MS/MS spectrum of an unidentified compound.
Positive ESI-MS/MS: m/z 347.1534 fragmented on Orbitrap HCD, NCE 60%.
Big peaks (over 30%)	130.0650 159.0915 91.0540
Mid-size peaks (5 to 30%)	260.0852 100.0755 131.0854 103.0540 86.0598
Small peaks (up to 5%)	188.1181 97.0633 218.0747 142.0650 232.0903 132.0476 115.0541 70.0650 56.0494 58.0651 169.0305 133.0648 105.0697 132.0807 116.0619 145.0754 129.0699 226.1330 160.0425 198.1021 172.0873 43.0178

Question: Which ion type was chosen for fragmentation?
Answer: [M+H]+
Question: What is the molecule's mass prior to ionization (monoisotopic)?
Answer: 346.1463
Question: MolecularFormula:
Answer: C17H22N4O2S
Question: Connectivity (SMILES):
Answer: Cn1c(CCc2ccccc2)nnc1SCC(=O)N1CCOCC1
Question: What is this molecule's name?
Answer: 4-methyl-5-(2-phenylethyl)-4H-1,2,4-triazol-3-yl2-(4-morpholinyl)-2-oxoethylsulfide
